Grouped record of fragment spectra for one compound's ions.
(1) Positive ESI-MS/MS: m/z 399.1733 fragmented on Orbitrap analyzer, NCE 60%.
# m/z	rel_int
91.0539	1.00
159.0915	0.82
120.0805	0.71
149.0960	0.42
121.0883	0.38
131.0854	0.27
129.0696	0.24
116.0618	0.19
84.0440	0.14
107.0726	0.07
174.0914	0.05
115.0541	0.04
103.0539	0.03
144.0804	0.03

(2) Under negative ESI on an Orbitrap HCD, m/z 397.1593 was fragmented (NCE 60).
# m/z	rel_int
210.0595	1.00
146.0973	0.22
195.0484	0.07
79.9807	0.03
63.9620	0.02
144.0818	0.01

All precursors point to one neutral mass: 398.1660 from 399.1733 as [M+H]+; 398.1666 from 397.1593 as [M-H]-.
{"formula": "C22H26N2O3S", "fragments": "from the [M+H]+ precursor, 159.0915 C10H11N2+, 131.0854 C10H11+, 121.0883 C8H11N+, 120.0805 C8H10N+, 91.0539 C7H7+", "smiles": "Cc1ccc(N2CC(CNS(=O)(=O)c3ccc4c(c3)CCCC4)CC2=O)cc1"}
